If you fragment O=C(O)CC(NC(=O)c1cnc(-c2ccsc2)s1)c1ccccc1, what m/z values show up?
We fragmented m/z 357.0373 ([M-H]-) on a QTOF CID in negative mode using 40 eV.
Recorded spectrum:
major, >30% | 165.9788
moderate, 5-30% | 103.0560, 147.0436
minor, <5% | 208.9814, 313.0504
